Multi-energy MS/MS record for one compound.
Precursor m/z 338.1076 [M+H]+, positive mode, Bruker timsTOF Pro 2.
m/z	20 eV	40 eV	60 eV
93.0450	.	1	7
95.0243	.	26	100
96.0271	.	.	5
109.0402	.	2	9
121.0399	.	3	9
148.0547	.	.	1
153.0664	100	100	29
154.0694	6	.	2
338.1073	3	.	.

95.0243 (C4H3N2O+) becomes the base peak at high energy, while 153.0664 (C7H9N2O2+) holds that role at low energy.
- For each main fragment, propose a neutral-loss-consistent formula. 153.0664 C7H9N2O2+, 95.0243 C4H3N2O+
- Formula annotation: C16H17ClFN3O2
- Structural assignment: COCCn1ccc(C(=O)N2CCCc3cc(Cl)cc(F)c32)n1
